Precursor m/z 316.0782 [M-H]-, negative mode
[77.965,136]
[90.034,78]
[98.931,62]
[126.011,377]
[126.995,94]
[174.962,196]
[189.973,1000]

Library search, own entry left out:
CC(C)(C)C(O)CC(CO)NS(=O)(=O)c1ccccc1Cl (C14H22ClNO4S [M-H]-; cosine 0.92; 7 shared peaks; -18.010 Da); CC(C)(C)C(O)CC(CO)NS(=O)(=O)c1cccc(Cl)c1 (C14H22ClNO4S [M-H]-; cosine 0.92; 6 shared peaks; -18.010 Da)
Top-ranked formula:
C14H20ClNO3S
Identify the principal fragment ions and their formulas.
77.965 NO2S-
For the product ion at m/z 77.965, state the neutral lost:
C14H19ClO
Structure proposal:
O=S(=O)(NCC(O)C1CCCCC1)c1ccccc1Cl
MS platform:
Orbitrap ID-X
Collision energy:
NCE 60%
